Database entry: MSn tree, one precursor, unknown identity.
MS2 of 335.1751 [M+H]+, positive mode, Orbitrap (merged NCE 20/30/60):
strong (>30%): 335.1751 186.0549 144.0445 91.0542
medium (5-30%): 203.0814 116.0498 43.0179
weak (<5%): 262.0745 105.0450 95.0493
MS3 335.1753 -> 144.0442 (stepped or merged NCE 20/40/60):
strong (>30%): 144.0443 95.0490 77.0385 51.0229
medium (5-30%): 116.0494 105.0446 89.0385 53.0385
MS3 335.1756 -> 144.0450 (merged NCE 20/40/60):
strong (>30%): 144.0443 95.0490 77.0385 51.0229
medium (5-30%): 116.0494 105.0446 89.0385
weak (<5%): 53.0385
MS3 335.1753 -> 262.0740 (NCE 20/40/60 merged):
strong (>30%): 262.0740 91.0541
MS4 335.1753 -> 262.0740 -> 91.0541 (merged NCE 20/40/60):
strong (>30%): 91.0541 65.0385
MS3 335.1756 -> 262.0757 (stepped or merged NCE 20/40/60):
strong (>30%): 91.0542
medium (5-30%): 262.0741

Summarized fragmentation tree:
C21H23N2O2+ -(C12H17NO)-> C9H6NO+
C21H23N2O2+ -(C12H17NO)-> C9H6NO+
FORMULA	C21H22N2O2
SMILES	Cc1onc(-c2ccccc2)c1C(=O)NC(C)CCc1ccccc1
